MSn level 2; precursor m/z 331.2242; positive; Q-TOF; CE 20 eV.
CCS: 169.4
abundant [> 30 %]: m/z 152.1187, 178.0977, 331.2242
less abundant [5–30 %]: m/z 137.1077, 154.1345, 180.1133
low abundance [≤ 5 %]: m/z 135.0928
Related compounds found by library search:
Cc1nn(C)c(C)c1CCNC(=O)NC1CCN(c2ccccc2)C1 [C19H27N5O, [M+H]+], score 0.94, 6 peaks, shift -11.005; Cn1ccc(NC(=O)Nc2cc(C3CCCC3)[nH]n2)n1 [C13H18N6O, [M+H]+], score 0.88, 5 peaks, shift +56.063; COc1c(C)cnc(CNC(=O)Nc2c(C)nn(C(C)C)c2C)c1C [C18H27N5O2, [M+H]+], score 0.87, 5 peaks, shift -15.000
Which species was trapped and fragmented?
[M+H]+
Neutral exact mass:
330.2168
Possible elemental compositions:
C17H26N6O (+0.3 ppm), C14H27FN6O2 (-3.1 ppm), C15H31N4O2P (-4.7 ppm), C19H35ClS (+6.4 ppm), C21H30O3 (-7.8 ppm); 18 CHNOPSFCl formulas within 10 ppm
Determine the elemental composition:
C17H26N6O
Precursor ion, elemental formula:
C17H27N6O+
Please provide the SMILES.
Cc1nn(C)c(C)c1CCNC(=O)N1CCC(c2ccn[nH]2)CC1
